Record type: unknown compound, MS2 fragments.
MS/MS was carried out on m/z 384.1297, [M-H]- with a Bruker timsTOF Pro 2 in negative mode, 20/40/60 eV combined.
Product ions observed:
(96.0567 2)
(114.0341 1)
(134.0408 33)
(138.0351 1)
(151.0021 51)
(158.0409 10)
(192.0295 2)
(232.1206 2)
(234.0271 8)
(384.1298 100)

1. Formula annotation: C19H20FN5OS
2. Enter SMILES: CCc1nc2n(n1)CCCC2NC(=O)c1csc(Cc2cccc(F)c2)n1
